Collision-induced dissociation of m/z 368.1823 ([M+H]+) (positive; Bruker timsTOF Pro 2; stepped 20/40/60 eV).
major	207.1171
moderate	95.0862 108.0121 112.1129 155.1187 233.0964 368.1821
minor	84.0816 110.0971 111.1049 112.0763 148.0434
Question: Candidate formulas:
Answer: C15H27F2N3O3S (+2.5 ppm), C15H30NO7P (-2.6 ppm), C14H27ClFN5O3 (-9.9 ppm); 56 CHNOPSFCl formulas within 10 ppm
Question: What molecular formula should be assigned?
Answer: C15H27F2N3O3S
Question: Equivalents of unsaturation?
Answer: 3
Question: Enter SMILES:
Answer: CS(=O)(=O)NCCC1CCCCN1C(=O)NC1CCC(F)(F)CC1
